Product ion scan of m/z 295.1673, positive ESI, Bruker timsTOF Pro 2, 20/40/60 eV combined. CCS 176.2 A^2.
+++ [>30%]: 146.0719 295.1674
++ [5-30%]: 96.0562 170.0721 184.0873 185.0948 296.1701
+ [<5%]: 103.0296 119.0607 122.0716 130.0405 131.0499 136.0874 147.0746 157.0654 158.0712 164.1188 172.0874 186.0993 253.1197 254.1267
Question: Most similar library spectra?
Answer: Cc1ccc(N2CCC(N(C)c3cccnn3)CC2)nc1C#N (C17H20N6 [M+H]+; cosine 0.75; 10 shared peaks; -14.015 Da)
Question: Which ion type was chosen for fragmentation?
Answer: [M+H]+
Question: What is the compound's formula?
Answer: C16H18N6
Question: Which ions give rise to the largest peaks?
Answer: 185.0948 C11H11N3+, 184.0873 C11H10N3+, 170.0721 C10H8N3+, 146.0719 C8H8N3+, 96.0562 C4H6N3+
Question: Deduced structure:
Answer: N#Cc1ccc(N2CCCC(c3nncn3C3CC3)C2)cn1
